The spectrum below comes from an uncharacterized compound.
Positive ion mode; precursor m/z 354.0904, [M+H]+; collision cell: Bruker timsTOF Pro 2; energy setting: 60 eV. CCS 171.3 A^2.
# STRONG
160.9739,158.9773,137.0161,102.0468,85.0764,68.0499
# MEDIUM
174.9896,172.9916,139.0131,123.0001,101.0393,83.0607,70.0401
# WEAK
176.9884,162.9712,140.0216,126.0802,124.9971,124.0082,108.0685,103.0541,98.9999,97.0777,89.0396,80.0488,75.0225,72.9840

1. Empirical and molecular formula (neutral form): C15H17Cl2N5O
2. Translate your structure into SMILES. NC1CN(C(=O)CCc2ccc(Cl)c(Cl)c2)CC1n1ccnn1
